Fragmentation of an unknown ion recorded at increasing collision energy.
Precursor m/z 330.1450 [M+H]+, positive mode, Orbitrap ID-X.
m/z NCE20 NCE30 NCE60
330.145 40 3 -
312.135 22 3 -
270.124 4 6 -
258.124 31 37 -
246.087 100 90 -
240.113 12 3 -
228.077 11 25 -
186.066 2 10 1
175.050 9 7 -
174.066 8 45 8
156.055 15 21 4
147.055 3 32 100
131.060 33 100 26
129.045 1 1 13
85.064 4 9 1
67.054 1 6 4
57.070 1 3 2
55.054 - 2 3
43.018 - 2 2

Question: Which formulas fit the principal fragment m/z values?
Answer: 312.135 C17H18N3O3+; 258.124 C14H16N3O2+; 246.087 C12H12N3O3+; 240.113 C14H14N3O+; 228.077 C12H10N3O2+; 186.066 C10H8N3O+; 174.066 C9H8N3O+; 156.055 C9H6N3+
Question: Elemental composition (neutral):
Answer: C17H19N3O4
Question: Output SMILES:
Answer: O=C(O)CCN(C(=O)c1nccc2cccnc12)C1CCOCC1
